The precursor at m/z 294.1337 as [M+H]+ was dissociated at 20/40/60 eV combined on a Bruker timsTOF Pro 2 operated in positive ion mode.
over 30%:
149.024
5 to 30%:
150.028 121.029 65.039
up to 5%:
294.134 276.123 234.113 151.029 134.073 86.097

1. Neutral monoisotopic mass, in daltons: 293.1263
2. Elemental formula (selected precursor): C15H20NO5+
3. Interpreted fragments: 276.123 C15H18NO4+, 149.024 C8H5O3+, 121.029 C7H5O2+, 86.097 C5H12N+, 65.039 C5H5+
4. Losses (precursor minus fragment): H2O (water) to 276.123
5. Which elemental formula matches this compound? C15H19NO5
6. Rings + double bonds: 7
7. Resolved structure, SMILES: CC(C)CN(CCC(=O)O)C(=O)c1cccc2c1OCO2
8. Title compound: 3-[1-(1,3-dioxaindan-4-yl)-N-(2-methylpropyl)formamido]propanoic acid
